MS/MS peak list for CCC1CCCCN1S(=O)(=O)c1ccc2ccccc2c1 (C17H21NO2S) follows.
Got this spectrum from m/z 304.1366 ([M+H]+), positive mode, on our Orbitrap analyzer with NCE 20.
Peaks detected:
191.016 1.000 C10H7O2S+, 304.137 0.795 C17H22NO2S+, 220.043 0.624 C11H10NO2S+, 97.101 0.437 C7H13+, 55.054 0.336 C4H7+, 208.043 0.306 C10H10NO2S+
112.112 0.169 C7H14N+, 69.070 0.061 C5H9+, 145.065 0.053, 84.080 0.036 C5H10N+, 62.018 0.022
